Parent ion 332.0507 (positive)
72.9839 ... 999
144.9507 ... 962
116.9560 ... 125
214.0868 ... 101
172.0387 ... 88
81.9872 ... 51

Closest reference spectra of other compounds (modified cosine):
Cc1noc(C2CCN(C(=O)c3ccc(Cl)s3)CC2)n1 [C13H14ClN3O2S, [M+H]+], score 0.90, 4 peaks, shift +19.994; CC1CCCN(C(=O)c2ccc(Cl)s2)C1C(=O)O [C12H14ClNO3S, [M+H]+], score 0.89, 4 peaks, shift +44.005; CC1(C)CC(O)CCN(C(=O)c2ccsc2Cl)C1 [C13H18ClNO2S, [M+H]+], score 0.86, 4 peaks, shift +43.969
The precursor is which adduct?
[M+H-H2O]+
Q: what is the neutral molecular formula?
C17H16ClNO3S
Peak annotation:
214.0868 C13H12NO2+, 172.0387 C10H6NO2+, 144.9507 C5H2ClOS+, 116.9560 C4H2ClS+, 81.9872 C4H2S+
What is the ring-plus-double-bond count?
10
Functional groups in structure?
lactam, ketone, alcohol, benzene ring, thiophene, aryl chloride
Annotation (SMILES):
c1cc(C(=O)CC2(O)C(=O)N(C(C)C)c3ccccc32)sc1Cl
Compound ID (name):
3-[2-(5-chlorothiophen-2-yl)-2-oxoethyl]-3-hydroxy-1-(propan-2-yl)-1,3-dihydro-2H-indol-2-one
Instrument:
Orbitrap ID-X, MSn scans merged into one pseudo-MS2
Energy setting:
merged NCE 20/30/40/60
